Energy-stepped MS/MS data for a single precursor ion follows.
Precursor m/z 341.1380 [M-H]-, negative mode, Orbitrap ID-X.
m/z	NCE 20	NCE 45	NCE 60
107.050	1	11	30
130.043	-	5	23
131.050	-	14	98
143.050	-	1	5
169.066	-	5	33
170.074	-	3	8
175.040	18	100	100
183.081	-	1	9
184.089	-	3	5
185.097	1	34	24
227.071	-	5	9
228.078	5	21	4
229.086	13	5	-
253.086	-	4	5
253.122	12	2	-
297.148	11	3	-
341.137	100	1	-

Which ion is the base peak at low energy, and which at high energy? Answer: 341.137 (C20H21O5-) and 175.040 (C10H7O3-), respectively.
What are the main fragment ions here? 297.148 C19H21O3-; 253.122 C17H17O2-; 229.086 C14H13O3-; 228.078 C14H12O3-; 185.097 C13H13O-; 175.040 C10H7O3-; 169.066 C12H9O-; 131.050 C9H7O-. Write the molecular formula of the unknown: C20H22O5. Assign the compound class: Hydroxycoumarins. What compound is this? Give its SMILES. C=CC(C)(CC1CC(C)C(=O)O1)c1c(O)c2c(C)cccc2oc1=O.
